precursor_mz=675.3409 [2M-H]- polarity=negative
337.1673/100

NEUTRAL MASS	338.1743
FORMULA	C19H22N4O2
INSTRUMENT	Bruker timsTOF Pro 2
COLLISION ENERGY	20 eV
CCS	256.4
